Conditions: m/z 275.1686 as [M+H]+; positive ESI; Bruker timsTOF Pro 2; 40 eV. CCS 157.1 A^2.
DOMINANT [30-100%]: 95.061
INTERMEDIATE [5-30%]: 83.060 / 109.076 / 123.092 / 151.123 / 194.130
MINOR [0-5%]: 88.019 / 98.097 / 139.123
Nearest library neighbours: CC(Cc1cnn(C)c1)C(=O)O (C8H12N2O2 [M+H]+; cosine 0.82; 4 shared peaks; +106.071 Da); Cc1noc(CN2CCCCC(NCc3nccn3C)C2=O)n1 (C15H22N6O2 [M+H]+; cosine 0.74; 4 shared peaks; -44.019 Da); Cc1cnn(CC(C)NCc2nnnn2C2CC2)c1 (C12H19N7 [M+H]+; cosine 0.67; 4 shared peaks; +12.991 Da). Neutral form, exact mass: 274.1605. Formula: C12H20F2N4O. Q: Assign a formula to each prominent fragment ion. 194.130 C10H16N3O+; 151.123 C9H15N2+; 139.123 C8H15N2+; 123.092 C7H11N2+; 109.076 C6H9N2+; 95.061 C5H7N2+; 83.060 C4H7N2+. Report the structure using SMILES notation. CC(C)C(CNC(=O)NCC(F)F)c1ccnn1C.
